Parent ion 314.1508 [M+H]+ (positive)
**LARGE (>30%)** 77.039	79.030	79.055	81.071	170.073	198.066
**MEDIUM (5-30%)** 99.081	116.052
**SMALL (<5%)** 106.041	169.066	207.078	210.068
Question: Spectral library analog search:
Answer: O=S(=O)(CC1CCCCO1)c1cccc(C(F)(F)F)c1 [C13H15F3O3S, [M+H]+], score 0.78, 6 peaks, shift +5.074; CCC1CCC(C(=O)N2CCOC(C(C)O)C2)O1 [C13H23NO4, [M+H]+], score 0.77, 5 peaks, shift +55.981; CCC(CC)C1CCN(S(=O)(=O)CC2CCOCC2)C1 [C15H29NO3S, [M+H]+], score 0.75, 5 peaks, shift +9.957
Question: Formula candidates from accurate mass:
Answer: C17H19N3O3 (+2.8 ppm), C9H23N5O5S (+4.9 ppm), C11H20N7O2P (+6.1 ppm), C12H25FNO5P (-6.1 ppm), C14H20F5NO (-9.5 ppm); 34 CHNOPSFCl formulas within 10 ppm
Question: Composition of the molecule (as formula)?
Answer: C17H19N3O3
Question: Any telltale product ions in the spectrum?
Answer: 77.039 = phenyl
Question: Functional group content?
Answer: amide, benzene ring
Question: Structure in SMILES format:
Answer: O=C(Nc1ccccc1OCC1CCCCO1)c1cnccn1
Question: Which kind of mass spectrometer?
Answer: Bruker timsTOF Pro 2
Question: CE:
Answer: 60 eV
Question: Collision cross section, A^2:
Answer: 171.0
